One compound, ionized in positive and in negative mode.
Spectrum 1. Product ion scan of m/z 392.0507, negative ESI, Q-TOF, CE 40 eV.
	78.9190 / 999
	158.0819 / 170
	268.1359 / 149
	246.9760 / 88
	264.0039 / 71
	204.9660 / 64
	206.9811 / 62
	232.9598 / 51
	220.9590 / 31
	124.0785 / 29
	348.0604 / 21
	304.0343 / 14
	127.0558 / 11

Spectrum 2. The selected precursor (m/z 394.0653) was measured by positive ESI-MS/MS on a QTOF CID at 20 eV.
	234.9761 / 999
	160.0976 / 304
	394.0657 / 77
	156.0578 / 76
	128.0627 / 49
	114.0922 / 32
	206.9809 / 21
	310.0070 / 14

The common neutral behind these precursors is 393.0580 from 392.0507 as [M-H]-; 393.0580 from 394.0653 as [M+H]+.
- Identify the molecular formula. C18H20BrNO4
- Major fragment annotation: from the [M+H]+ precursor, 234.9761 C11H8BrO+; 160.0976 C7H14NO3+; 156.0578 C11H8O+; 128.0627 C10H8+; 114.0922 C6H12NO+
- Predicted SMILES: c1ccc2c(c1Br)CC1C(C(=O)N(CC(=O)O)C3CCOCC3)C21
